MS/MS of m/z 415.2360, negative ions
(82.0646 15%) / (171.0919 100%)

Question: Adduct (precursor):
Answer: [M+HCOO]-
Question: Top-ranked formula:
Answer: C21H30N4O2
Question: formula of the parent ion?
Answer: C22H31N4O4-
Question: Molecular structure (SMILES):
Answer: CC(C)CC1COCCN1C(=O)NCc1cc(N(C)C)nc2ccccc12
Question: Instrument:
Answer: Bruker timsTOF Pro 2
Question: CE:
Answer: 60 eV
Question: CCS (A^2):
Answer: 202.6
